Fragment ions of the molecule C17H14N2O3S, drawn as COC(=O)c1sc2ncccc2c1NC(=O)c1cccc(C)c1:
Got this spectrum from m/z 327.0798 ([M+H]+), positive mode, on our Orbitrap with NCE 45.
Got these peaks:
119.0489:12 134.0058:10 150.0006:3 152.0162:100 177.9957:4 196.0061:3 251.0637:21 267.0588:2 295.0537:13 327.0795:9
